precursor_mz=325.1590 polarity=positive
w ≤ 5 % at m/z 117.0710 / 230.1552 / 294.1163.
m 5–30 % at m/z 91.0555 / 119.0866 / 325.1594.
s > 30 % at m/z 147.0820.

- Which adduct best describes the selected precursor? [M+H]+
- Neutral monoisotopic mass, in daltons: 324.1508
- Elemental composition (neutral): C16H24N2O3S
- Interpreted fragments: 294.1163 C15H20NO3S+, 230.1552 C15H20NO+, 147.0820 C10H11O+, 119.0866 C9H11+, 91.0555 C7H7+
- Which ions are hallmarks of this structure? 91.0555 = benzyl/tropylium
- Assigned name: N-methyl-1-(4-propylbenzoyl)piperidine-3-sulfonamide
- Structure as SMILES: CCCc1ccc(C(=O)N2CCCC(S(=O)(=O)NC)C2)cc1
- Instrument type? Bruker timsTOF Pro 2
- CE: 20/40/60 eV combined
- Collision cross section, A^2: 176.3
